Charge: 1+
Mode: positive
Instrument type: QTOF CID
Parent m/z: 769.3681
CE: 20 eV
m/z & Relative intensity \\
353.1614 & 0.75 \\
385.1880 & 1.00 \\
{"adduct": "[2M+H]+", "formula": "C20H24N4O4", "fragments": "353.1614 C19H21N4O3+", "smiles": "CCCc1c(C(=O)Nc2cccc(N3CCNC3=O)c2)[nH]c(C)c1C(=O)OC"}
